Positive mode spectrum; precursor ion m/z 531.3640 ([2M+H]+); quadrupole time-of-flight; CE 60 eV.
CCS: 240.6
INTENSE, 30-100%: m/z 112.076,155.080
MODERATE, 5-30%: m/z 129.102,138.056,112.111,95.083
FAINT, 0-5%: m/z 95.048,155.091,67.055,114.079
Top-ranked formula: C14H23N3O2
Can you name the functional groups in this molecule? amide, urea
Annotation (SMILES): NC(=O)C1CCC(NC(=O)NC2CC3CCCC32)C1
